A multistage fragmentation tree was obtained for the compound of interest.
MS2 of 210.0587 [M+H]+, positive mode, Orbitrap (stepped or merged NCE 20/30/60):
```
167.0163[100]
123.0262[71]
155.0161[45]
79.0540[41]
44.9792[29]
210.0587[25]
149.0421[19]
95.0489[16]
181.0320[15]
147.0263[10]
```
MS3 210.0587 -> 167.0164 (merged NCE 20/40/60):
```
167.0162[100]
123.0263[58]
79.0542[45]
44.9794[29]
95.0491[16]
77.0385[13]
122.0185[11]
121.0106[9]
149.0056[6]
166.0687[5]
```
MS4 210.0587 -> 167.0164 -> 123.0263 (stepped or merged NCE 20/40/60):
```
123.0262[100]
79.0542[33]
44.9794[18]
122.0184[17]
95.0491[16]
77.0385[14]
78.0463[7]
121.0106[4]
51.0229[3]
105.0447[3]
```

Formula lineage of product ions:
C10H12NO2S+ -(C2H5N)-> C8H7O2S+ -(CO2)-> C7H7S+
Formula: C10H11NO2S
Smiles: O=C(O)c1cc2c(s1)CN(C1CC1)C2
